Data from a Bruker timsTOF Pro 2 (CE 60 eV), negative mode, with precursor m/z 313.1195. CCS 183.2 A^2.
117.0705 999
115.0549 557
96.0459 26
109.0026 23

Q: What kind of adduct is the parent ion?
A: [M-H]-
Q: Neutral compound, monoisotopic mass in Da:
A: 314.1267
Q: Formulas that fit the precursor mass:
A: C17H18N2O4 (+0.4 ppm), C18H14N6 (-3.9 ppm), C8H23N6O3PS (-7.1 ppm); 50 CHNOPSFCl formulas within 10 ppm
Q: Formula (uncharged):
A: C17H18N2O4
Q: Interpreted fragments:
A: 117.0705 C9H9-, 115.0549 C9H7-
Q: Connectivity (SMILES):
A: C(=O)(O)C1CN(C(=O)c2coc(CC)n2)CC1c1ccccc1
